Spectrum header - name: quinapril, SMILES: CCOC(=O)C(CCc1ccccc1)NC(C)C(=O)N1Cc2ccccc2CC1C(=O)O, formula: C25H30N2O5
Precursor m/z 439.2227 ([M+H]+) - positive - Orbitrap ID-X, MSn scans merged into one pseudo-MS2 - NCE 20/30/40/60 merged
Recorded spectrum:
above 30% of base peak | 117.070, 91.054, 115.054, 65.038
5-30% | 234.149, 130.086, 63.023, 160.112
